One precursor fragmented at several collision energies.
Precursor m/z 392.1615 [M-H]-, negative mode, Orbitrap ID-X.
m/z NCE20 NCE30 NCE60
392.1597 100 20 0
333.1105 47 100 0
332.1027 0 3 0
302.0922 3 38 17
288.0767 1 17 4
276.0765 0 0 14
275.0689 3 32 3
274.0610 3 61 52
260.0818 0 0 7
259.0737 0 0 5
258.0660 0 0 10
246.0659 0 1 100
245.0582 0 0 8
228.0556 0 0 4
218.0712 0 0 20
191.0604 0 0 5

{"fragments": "302.0922 C18H12N3O2-, 288.0767 C17H10N3O2-, 276.0765 C16H10N3O2-, 274.0610 C16H8N3O2-", "formula": "C22H23N3O4", "name": "Erlotinib", "smiles": "C#Cc1cccc(Nc2ncnc3cc(OCCOC)c(OCCOC)cc23)c1"}
